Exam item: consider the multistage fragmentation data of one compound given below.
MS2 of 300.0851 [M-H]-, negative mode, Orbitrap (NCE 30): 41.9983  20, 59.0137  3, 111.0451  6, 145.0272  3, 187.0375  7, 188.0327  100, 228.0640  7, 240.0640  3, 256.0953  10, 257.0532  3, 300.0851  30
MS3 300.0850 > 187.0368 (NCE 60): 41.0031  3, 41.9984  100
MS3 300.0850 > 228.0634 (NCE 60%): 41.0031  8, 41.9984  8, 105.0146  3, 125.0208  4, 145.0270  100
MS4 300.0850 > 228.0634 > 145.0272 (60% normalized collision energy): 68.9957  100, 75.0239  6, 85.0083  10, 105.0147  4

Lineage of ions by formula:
C14H13F3NO3- -(FH5O3)-> C14H8F2N-
Q: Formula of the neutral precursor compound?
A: C14H14F3NO3
Q: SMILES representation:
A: O=C(O)CC1(NC(=O)c2cccc(C(F)(F)F)c2)CCC1
